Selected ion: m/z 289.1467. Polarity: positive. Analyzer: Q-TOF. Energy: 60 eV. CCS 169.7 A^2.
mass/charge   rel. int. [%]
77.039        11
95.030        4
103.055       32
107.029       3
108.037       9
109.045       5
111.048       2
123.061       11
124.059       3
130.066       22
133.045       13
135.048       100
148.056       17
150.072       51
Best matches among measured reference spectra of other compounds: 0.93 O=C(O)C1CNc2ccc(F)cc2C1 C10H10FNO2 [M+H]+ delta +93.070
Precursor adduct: [M+H]+
Which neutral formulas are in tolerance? C15H17FN4O (+2.7 ppm), C15H25FS2 (+4.3 ppm), C7H21FN6O3S (+5.0 ppm), C12H21FN4OS (-9.0 ppm); 22 CHNOPSFCl formulas within 10 ppm
Formula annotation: C15H17FN4O
Give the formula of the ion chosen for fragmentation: C15H18FN4O+
Main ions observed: 150.072 C9H9FN+; 148.056 C9H7FN+; 135.048 C8H6FN+; 130.066 C9H8N+; 103.055 C8H7+
Which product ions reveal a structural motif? 109.045 = fluorobenzyl
Contained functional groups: amide, aniline nitrogen, benzene ring, pyrazole, aryl fluoride
Elucidated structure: Cc1cc(NC(=O)CN2CCc3ccc(F)cc32)n(C)n1
